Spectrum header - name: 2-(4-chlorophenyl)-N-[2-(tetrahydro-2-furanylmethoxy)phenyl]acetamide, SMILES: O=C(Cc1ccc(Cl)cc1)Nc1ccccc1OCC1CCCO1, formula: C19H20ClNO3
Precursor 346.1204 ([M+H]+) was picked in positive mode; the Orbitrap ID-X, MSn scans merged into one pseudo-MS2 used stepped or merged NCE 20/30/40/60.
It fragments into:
43.018;23 [C2H3O+] 57.070;19 [C4H9+] 65.038;11 [C5H5+] 67.054;27 [C5H7+] 85.065;56 [C5H9O+] 89.038;8 [C7H5+] 110.060;14 [C6H8NO+] 125.015;48 [C7H6Cl+] 176.107;33 [C11H14NO+] 194.118;100 [C11H16NO2+] 262.063;17 [C14H13ClNO2+] 346.117;13
